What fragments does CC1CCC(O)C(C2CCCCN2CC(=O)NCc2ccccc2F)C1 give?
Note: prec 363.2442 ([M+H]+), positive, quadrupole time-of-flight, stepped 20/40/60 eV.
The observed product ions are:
strong:
363.245 [C21H32FN2O2+]
medium:
96.082 [C6H10N+] 98.097 [C6H12N+] 109.046 [C7H6F+] 192.175 210.186 [C13H24NO+] 249.140 [C14H18FN2O+] 345.234 [C21H30FN2O+]
Collision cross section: 190.0
